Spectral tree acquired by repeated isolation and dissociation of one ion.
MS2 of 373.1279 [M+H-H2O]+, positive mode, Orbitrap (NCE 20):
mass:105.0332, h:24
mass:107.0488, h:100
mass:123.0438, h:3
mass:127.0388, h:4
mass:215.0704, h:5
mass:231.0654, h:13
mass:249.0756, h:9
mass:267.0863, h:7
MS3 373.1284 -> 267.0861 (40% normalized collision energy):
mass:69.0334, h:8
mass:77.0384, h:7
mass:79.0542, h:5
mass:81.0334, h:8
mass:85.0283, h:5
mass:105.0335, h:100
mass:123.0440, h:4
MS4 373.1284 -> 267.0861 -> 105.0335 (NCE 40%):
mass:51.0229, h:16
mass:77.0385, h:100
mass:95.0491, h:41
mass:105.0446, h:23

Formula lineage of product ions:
C20H21O7+ -(C7H6O)-> C13H15O6+ -(C6H10O5)-> C7H5O+
1. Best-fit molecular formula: C20H22O8
2. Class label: Organic oxygen compounds > Organooxygen compounds > Carbohydrates and carbohydrate conjugates
3. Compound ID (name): Populin
4. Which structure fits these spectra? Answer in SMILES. c1ccc(OC2OC(COC(=O)c3ccccc3)C(O)C(O)C2O)c(CO)c1
5. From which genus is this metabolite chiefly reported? Populus
